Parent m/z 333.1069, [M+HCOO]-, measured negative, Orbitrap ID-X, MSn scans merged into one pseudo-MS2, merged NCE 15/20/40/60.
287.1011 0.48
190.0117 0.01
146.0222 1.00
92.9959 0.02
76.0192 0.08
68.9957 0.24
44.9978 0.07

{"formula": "C13H15F3N2O2", "smiles": "O=C(NCC1CCCOC1)c1ccc(C(F)(F)F)nc1"}
